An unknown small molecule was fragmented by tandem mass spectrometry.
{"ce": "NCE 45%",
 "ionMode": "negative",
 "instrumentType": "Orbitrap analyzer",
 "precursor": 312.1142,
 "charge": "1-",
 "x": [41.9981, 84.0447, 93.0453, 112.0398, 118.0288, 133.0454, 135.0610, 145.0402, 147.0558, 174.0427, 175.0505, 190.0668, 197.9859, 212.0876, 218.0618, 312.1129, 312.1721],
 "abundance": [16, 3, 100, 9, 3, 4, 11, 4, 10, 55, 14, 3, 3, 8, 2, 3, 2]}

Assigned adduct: [M-H]-. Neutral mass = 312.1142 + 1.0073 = 313.1215 Da.
20 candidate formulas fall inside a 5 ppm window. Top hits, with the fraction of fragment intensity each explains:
C12H19N5O3S +2.0 ppm, 86%
C17H16FN3O2 -3.8 ppm, 97%
C10H21FN3O5P +3.8 ppm, 80%
C8H18F2N7O2P -4.1 ppm, 93%
Scoring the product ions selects C17H16FN3O2 (mass error -3.8 ppm, RDBE 11).
Peak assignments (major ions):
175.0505 C9H7N2O2-, loss of C8H8FN
174.0427 C9H6N2O2-, loss of C8H9FN
147.0558 C8H7N2O-, loss of C9H8FNO
145.0402 C8H5N2O-, loss of C9H10FNO
135.0610 C9H8F-, loss of C8H7N3O2
133.0454 C9H6F-, loss of C8H9N3O2
112.0398 C5H6NO2-, loss of C12H9FN2
93.0453 C5H5N2-, loss of C12H10FNO2
41.9981 CNO-, loss of C16H15FN2O; cyanate
Substructures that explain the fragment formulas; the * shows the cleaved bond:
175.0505 *C(=O)CC(*)C(=O)Nc1ccncc1
174.0427 *C(=O)CC(*)C(=O)Nc1ccncc1
147.0558 *CC(*)C(=O)Nc1ccncc1
145.0402 *CC(*)C(=O)Nc1ccncc1
ID: CN1C(=O)CC(C(=O)Nc2ccncc2)C1c1ccc(F)cc1  FORMULA: C17H16FN3O2
